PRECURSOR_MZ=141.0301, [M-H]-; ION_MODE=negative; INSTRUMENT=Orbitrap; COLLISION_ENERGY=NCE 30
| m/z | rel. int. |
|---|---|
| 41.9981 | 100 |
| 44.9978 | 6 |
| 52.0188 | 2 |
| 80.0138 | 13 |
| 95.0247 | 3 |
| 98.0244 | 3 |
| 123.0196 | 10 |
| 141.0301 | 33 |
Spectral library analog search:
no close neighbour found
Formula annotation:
C5H6N2O3
Assign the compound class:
Pyrimidines and pyrimidine derivatives
Assigned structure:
O=c1[nH]cc(CO)c(=O)[nH]1
Assigned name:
5-Hydroxymethyluracil
